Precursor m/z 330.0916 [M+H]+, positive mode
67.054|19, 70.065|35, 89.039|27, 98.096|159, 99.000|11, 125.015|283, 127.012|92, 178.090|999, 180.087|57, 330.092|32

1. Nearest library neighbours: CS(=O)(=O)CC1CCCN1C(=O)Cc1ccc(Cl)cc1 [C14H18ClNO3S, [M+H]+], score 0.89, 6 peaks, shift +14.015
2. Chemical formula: C15H20ClNO3S
3. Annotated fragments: 178.090 C7H16NO2S+, 125.015 C7H6Cl+, 98.096 C6H12N+
4. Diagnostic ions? 125.015 = chlorobenzyl
5. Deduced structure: CS(=O)(=O)C1CCCC1N(C)C(=O)Cc1cccc(Cl)c1
6. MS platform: Bruker timsTOF Pro 2
7. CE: stepped 20/40/60 eV
8. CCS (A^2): 171.4
